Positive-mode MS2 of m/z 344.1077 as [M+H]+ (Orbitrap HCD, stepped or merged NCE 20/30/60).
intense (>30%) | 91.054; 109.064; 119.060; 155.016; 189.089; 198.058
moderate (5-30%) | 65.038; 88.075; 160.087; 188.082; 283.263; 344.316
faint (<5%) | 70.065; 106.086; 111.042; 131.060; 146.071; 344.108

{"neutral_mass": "343.0991", "precursor_ion": "C17H18N3O3S+", "formula": "C17H17N3O3S", "smiles": "Cc1ccc(S(=O)(=O)N(C)Cc2nc(-c3ccccc3)no2)cc1"}
